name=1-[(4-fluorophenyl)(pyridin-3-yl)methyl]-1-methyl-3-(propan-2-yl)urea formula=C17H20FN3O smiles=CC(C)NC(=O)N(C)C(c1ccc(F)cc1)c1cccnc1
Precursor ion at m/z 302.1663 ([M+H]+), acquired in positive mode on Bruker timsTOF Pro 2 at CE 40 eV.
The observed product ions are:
80.0501 360
109.0455 62 C7H6F+
136.0561 710 C8H7FN+
138.0718 326 C8H9FN+
159.0609 82
162.0720 206
166.0657 70 C9H9FNO+
167.0724 56 C12H9N+
168.0805 63 C12H10N+
171.0605 44 C12H8F+
185.0639 252 C12H8FN+
186.0718 918 C12H9FN+
187.0794 999 C12H10FN+
188.0873 799 C12H11FN+
200.0876 38 C13H11FN+
201.0829 158 C12H10FN2+
202.0904 507 C12H11FN2+
215.0985 193 C13H12FN2+
217.1140 346 C13H14FN2+
243.0935 42 C14H12FN2O+
CCS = 175.9
